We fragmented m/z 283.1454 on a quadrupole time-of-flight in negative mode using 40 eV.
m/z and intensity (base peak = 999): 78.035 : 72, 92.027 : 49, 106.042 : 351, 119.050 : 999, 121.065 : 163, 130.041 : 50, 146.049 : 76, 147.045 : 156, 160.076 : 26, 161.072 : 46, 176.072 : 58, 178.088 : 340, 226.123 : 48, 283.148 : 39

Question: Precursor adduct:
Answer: [M-H]-
Question: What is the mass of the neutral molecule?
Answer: 284.1525
Question: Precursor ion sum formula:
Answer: C17H19N2O2-
Question: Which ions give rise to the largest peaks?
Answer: 178.088 C10H12NO2-; 147.045 C9H7O2-; 121.065 C8H9O-; 119.050 C8H7O-; 106.042 C7H6O-
Question: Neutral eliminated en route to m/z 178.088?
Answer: C7H7N
Question: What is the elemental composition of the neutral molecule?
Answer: C17H20N2O2
Question: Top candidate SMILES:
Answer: C(CC(=O)N(C)C(C)c1cccnc1)c1cccc(O)c1
